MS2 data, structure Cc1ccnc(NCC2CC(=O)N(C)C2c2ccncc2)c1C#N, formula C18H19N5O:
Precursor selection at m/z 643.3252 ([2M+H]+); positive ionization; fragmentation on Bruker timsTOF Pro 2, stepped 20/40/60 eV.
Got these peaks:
[322.1669,100] <C18H20N5O+>; [189.1044,9]; [177.1021,6] <C10H13N2O+>; [146.0725,6] <C8H8N3+>; [80.0501,4] <C5H6N+>; [158.0597,2] <C10H8NO+>
